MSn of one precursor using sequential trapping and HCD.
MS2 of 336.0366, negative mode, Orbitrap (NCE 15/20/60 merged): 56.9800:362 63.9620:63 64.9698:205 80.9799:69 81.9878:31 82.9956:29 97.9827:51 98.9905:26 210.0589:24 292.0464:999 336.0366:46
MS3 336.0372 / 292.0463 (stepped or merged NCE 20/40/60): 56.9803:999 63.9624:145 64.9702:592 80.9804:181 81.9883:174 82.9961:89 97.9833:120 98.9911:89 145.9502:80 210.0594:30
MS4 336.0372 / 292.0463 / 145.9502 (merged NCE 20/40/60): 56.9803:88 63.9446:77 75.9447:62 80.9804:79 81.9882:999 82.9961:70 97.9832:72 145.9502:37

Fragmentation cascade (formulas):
C15H14NO4S2-, minus CO2 gives C14H14NO2S2-, minus C10H12N gives C4H2O2S2-
ADDUCT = [M-H]-
FORMULA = C15H15NO4S2
SMILES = c1cccc(C2CCCN2S(=O)(=O)c2ccc(C(=O)O)s2)c1
